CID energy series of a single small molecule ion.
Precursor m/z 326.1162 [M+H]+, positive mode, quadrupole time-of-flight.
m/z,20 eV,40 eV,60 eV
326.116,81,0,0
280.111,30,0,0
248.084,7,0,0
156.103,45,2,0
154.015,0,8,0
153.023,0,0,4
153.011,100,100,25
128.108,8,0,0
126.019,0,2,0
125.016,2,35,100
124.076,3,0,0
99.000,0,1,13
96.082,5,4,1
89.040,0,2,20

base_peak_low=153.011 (C8H6ClO+); base_peak_high=125.016 (C7H6Cl+)
{"fragments": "280.111 C15H19ClNO2+; 156.103 C8H14NO2+; 153.011 C8H6ClO+; 125.016 C7H6Cl+; 89.040 C7H5+", "formula": "C16H20ClNO4", "name": "1-(3-chloro-4-methylbenzoyl)-4-(methoxymethyl)piperidine-4-carboxylic acid", "smiles": "COCC1(C(=O)O)CCN(C(=O)c2ccc(C)c(Cl)c2)CC1"}
